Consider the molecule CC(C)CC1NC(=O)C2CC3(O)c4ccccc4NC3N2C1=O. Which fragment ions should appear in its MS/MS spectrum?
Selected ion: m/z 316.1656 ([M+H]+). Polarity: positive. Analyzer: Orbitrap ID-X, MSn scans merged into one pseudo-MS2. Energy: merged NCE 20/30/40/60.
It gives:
130.0653 55
132.0445 25
146.0603 16
155.1181 14
157.0762 42
158.0602 27
171.1132 24
175.0870 24
183.1133 13
270.1605 50
298.1559 100
316.1650 39
